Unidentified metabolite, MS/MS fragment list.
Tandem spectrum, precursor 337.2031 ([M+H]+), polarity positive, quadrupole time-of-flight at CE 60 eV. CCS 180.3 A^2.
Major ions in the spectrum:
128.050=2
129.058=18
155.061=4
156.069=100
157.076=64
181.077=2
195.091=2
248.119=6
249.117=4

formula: C20H24N4O
smiles: Cc1nn(C)c(C)c1C1OCCC1CNc1ccnc2ccccc12
